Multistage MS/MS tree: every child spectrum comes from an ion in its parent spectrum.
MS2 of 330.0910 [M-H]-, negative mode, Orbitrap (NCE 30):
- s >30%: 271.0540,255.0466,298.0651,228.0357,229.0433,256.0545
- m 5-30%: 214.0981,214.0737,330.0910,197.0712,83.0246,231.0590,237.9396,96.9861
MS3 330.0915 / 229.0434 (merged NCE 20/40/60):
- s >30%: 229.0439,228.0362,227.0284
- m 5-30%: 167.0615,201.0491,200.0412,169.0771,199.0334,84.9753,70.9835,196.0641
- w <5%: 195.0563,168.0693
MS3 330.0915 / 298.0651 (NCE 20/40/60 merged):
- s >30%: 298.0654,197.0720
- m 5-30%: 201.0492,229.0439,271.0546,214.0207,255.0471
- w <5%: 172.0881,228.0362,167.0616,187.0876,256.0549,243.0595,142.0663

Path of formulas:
C16H16N3O3S-, minus C4H7NO2 gives C12H9N2OS-
C16H16N3O3S-, minus CH4O gives C15H12N3O2S-
Molecular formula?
C16H17N3O3S
Best-matching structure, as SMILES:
COc1cccc2c1N(C(=O)c1csc(NC(C)=O)n1)CCC2
